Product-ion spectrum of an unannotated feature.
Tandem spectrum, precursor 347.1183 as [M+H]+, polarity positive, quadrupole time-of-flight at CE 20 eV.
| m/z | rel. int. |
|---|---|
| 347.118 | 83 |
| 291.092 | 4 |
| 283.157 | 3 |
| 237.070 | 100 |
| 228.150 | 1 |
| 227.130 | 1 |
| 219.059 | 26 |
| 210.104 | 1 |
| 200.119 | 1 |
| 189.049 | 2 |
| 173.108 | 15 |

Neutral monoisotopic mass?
346.1100
Composition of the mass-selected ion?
C16H19N4O3S+
Annotated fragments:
291.092 C13H15N4O2S+; 237.070 C11H13N2O2S+; 219.059 C11H11N2OS+; 173.108 C11H13N2+
What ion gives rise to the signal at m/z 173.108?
C11H13N2+
The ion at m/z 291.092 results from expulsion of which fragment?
C3H4O
From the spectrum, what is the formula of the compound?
C16H18N4O3S
What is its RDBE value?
10
Which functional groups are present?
sulfone; benzene ring; imidazole
Proposed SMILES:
CCc1nc(CS(=O)(=O)c2nccn2-c2ccc(C)cc2C)no1
Known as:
3-({[1-(2,4-dimethylphenyl)-1H-imidazol-2-yl]sulfonyl}methyl)-5-ethyl-1,2,4-oxadiazole
